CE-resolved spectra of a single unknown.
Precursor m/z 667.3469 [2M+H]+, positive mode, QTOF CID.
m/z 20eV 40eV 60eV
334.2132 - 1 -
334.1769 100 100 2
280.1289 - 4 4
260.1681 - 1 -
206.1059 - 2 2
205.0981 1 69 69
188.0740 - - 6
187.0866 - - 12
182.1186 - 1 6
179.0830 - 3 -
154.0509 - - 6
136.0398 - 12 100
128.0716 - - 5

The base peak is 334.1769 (C17H24N3O4+) when the collision energy is low and 136.0398 (C7H6NO2+) when it is high.
1. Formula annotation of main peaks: 334.1769 C17H24N3O4+; 205.0981 C11H13N2O2+; 187.0866 C11H11N2O+; 136.0398 C7H6NO2+
2. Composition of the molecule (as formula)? C17H23N3O4
3. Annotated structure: Cc1ccc(C(=O)NC2CC(N(CC(=O)O)CC3CC3)C2)c(=O)[nH]1
